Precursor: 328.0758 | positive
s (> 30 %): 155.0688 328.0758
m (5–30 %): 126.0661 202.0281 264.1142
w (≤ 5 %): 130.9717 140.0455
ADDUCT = [M+H]+
NEUTRAL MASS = 327.0689
CANDIDATE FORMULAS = C13H14FN3O4S (-1.2 ppm), C9H18F4NO3PS (+1.3 ppm), C11H14ClN7OS (+4.9 ppm); 39 CHNOPSFCl formulas within 5 ppm
FORMULA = C13H14FN3O4S
SMILES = c1ccc(F)c(CS(=O)(=O)Nc2cnc(OC)nc2OC)c1
INSTRUMENT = Orbitrap ID-X
COLLISION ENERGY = NCE 20
